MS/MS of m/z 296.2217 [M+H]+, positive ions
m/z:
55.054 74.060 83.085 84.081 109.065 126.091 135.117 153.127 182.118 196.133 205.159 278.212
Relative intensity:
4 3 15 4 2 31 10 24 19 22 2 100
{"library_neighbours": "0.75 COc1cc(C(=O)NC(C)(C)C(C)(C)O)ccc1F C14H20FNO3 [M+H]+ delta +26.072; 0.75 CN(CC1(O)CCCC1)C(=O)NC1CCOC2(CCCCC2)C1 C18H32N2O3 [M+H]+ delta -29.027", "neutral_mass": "295.2147", "formula": "C17H29NO3", "precursor_ion": "C17H30NO3+", "groups": "amide; alcohol", "smiles": "CC(O)(CC(=O)NC1CCOC2(CCCCC2)C1)C1CC1", "instrument": "Orbitrap ID-X", "collision_energy": "20% (normalized)"}
